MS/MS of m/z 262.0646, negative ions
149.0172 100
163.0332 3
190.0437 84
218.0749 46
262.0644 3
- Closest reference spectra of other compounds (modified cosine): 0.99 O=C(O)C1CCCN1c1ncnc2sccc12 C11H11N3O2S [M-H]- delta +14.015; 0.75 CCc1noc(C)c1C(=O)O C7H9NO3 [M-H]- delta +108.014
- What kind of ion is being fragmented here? [M-H]-
- Candidate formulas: C7H14ClN7S (-0.4 ppm), C10H15FNO4P (-1.5 ppm), C5H16ClFN5O2P (+1.7 ppm), C12H13N3O2S (-3.7 ppm), C12H10FN3O3 (+4.8 ppm); 14 CHNOPSFCl formulas within 5 ppm
- Top-ranked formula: C12H13N3O2S
- Fragment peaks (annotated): 218.0749 C11H12N3S-, 190.0437 C9H8N3S-, 163.0332 C8H7N2S-, 149.0172 C7H5N2S-
- Functional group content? carboxylic acid, pyrrolidine, thiophene, pyrimidine
- Best-matching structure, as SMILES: Cc1cc2c(N3CCCC3C(=O)O)ncnc2s1
- Instrument: Orbitrap ID-X
- Which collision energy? 30% (normalized)
